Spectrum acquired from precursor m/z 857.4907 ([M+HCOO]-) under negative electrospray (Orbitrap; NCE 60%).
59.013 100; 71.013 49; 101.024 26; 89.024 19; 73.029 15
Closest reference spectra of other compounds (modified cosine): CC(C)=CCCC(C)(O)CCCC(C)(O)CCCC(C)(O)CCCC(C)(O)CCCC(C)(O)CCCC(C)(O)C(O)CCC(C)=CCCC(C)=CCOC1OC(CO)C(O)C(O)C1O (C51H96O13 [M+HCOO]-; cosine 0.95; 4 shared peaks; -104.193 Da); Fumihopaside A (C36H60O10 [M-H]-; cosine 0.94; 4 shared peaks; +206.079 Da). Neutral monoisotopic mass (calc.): 812.4922. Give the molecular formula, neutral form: C43H72O14. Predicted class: Steroidal glycosides. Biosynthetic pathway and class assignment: Terpenoids; Triterpenoids; Cucurbitane triterpenoids. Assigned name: Karaviloside V. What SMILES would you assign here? COC1C=C2C(CCC(OC3OC(CO)C(O)C(O)C3O)C2(C)C)C2(C)CCC3(C)C(C(C)C(O)C(C=C(C)C)OC4OC(CO)C(O)C(O)C4O)CCC3(C)C12. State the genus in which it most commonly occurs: Momordica.
